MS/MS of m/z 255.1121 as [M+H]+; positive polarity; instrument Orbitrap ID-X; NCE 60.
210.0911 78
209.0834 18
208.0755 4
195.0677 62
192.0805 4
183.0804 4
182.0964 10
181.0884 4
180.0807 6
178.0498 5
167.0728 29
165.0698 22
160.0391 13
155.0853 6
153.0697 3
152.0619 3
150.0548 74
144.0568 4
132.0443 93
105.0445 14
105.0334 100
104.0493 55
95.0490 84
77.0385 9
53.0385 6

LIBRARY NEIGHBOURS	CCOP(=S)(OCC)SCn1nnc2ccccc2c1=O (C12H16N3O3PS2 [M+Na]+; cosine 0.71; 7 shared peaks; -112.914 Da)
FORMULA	C15H14N2O2
FRAGMENTS	210.0911 C14H12NO+; 209.0834 C14H11NO+; 195.0677 C13H9NO+; 167.0728 C12H9N+; 165.0698 C13H9+; 132.0443 C8H6NO+; 105.0334 C7H5O+; 104.0493 C7H6N+
NEUTRAL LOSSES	CH3NO (formamide (or NH3 + CO)) to 210.0911
DIAGNOSTIC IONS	105.0334 = benzoyl; 77.0385 = phenyl
CLASS	Benzene and substituted derivatives / Benzophenones
SMILES	NC(=O)Cc1cccc(C(=O)c2ccccc2)c1N
NAME	Nepafenac
